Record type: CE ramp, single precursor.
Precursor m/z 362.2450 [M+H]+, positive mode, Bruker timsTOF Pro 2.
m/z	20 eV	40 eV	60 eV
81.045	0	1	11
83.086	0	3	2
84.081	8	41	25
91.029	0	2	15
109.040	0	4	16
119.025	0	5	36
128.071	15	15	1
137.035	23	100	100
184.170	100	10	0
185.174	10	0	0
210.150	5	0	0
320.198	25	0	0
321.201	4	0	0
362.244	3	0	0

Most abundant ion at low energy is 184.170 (C11H22NO+); at high energy it is 137.035 (C6H5N2O2+).
What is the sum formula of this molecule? C20H31N3O3. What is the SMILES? CC(C)Oc1ncccc1NC(=O)N1CCC(OCC2CCCC2)CC1. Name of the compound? 4-(cyclopentylmethoxy)-N-[2-(propan-2-yloxy)pyridin-3-yl]piperidine-1-carboxamide.
